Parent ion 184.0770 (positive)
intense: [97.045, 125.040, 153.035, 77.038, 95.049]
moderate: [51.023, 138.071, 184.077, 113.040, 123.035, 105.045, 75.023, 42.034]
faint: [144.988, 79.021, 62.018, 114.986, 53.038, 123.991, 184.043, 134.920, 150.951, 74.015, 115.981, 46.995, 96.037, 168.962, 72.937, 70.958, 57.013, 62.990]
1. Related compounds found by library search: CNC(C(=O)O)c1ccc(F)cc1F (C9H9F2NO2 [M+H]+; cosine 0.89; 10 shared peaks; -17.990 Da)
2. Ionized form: [M+H]+
3. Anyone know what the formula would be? C9H10FNO2
4. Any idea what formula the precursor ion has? C9H11FNO2+
5. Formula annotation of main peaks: 153.035 C8H6FO2+, 125.040 C7H6FO+, 97.045 C6H6F+
6. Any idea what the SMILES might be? CNC(C(=O)O)c1ccc(F)cc1
7. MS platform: Orbitrap ID-X, MSn scans merged into one pseudo-MS2
8. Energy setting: NCE 15/20/40/60 merged
